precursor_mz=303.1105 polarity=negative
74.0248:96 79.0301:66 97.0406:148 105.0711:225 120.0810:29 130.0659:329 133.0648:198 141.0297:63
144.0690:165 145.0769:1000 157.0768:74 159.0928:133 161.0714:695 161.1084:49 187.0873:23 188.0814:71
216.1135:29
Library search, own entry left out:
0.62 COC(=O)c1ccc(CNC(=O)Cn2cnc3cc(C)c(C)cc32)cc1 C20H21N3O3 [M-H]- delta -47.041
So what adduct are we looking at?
[M-H]-
What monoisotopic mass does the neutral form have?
304.1172
Assigned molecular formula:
C14H16N4O4
Formula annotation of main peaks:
188.0814 C10H10N3O-, 105.0711 C8H9-, 74.0248 C2H4NO2-
Diagnostic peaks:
74.0248 = glycinate
Molecular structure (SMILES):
Cc1ccc(C)c(-n2cnc(=O)n2CC(=O)NCC(=O)O)c1
Instrument:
Bruker timsTOF Pro 2
CE:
40 eV
Collision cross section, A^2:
173.2
